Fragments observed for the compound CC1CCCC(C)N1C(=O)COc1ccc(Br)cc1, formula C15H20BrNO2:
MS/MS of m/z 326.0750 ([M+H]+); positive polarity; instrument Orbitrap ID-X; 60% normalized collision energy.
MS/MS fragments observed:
HIGH, >30%: [70.0647 [C4H8N+]; 84.0804 [C5H10N+]; 98.0961 [C6H12N+]]
MID, 5-30%: [55.0539 [C4H7+]; 56.0492 [C3H6N+]; 57.0570 [C3H7N+]; 71.0725 [C4H9N+]; 81.0695 [C6H9+]; 83.0726 [C5H9N+]; 99.0675 [C5H9NO+]; 111.1039 [C7H13N+]; 112.0754 [C6H10NO+]; 112.1117 [C7H14N+]; 126.0910 [C7H12NO+]; 140.1067 [C8H14NO+]; 184.9596 [C7H6BrO+]]
